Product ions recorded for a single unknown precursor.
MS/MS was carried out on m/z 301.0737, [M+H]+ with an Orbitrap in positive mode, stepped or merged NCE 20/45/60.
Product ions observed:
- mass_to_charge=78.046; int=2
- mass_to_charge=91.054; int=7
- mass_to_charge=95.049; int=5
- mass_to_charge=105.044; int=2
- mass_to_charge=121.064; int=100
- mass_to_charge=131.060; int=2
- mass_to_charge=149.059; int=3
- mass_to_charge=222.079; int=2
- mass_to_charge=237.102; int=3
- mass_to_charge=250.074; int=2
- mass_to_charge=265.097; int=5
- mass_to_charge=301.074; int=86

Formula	C16H13ClN2O2
Smiles	COc1ccc(C(=O)Cn2c(Cl)nc3ccccc32)cc1
